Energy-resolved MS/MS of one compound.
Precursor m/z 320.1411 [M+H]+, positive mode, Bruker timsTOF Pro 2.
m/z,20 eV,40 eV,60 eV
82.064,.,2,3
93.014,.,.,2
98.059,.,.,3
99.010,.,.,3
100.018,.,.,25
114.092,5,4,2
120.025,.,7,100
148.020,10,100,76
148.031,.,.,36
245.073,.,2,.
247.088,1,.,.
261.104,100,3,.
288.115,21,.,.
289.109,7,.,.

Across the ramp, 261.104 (C14H14FN2O2+) is the base peak at the low end and 120.025 (C7H3FN+) at the high end.
- Major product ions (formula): 288.115 C15H15FN3O2+; 261.104 C14H14FN2O2+; 148.020 C8H3FNO+; 120.025 C7H3FN+; 100.018 C7H2N+
- Identify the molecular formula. C16H18FN3O3
- Output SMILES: CNC(=O)C1(COC)CCCN1C(=O)c1ccc(F)c(C#N)c1
